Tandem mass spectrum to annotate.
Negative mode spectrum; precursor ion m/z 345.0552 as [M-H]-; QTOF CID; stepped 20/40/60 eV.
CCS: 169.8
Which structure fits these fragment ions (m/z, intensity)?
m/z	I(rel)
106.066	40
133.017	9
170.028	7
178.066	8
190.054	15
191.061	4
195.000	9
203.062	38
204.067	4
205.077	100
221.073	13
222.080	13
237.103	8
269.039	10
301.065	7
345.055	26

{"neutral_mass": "346.0623", "precursor_ion": "C16H13N2O5S-", "formula": "C16H14N2O5S", "groups": "carboxylic acid, methoxy, aniline nitrogen, nitrile, sulfonamide, benzene ring", "smiles": "COc1cc(C#N)ccc1S(=O)(=O)N(C)c1ccccc1C(=O)O", "name": "2-(N-methyl-4-cyano-2-methoxybenzenesulfonamido)benzoic acid"}
